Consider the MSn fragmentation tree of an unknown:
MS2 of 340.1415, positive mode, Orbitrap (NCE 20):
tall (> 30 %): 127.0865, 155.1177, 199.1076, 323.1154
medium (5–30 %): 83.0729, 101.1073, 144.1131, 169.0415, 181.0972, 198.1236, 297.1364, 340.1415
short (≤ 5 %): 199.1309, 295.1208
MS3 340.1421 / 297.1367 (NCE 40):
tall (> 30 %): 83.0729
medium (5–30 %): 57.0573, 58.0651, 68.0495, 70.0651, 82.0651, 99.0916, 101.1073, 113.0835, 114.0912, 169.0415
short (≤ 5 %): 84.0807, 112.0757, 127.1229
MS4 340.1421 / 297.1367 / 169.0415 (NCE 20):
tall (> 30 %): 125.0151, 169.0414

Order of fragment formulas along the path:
C16H23ClN3O3+, minus CHNO gives C15H22ClN2O2+, minus C6H12N2O gives C9H10ClO+
{"adduct": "[M+H]+", "formula": "C16H22ClN3O3", "smiles": "Cc1cc(Cl)ccc1OC(C)C(=O)N1CCCN(C(N)=O)CC1"}
